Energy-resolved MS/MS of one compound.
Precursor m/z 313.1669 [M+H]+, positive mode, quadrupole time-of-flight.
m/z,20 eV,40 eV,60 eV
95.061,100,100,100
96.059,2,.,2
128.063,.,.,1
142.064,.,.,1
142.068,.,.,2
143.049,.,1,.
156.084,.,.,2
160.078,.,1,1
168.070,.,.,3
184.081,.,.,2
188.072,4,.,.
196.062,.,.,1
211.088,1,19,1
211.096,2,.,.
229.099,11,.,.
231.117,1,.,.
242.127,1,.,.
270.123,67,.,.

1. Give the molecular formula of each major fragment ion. 270.123 C15H16N3O2+, 229.099 C13H13N2O2+, 211.088 C13H11N2O+, 95.061 C5H7N2+
2. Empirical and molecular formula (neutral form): C17H20N4O2
3. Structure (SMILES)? CN1CC(C(=O)N(C)Cc2cnn(C)c2)c2ccccc2C1=O
